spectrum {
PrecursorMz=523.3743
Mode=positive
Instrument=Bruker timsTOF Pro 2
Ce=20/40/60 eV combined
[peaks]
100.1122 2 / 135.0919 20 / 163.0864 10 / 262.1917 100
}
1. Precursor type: [2M+H]+
2. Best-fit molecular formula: C15H23N3O
3. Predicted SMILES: Cc1n[nH]c2c1CC(C(=O)NCC1CCCC1)CC2
